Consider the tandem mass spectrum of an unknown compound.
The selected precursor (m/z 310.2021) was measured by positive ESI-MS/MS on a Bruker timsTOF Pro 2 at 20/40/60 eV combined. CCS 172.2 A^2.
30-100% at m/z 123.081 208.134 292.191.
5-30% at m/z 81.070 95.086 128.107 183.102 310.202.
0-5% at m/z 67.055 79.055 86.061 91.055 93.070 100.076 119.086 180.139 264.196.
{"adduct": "[M+H]+", "neutral_mass": "309.1940", "formula": "C17H27NO4", "smiles": "O=C(O)CC1(CC(=O)N2CCOCC3(CC3)C2)CCCCC1", "name": "2-[1-(2-{5-oxa-8-azaspiro[2.6]nonan-8-yl}-2-oxoethyl)cyclohexyl]acetic acid"}
